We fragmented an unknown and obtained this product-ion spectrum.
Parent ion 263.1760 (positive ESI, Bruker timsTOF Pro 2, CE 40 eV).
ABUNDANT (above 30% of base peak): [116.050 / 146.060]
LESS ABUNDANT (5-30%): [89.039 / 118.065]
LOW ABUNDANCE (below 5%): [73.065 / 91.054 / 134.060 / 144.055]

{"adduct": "[M+H]+", "formula": "C15H22N2O2", "smiles": "CCN(Cc1ccc(C#N)cc1OC)C(C)(C)CO"}
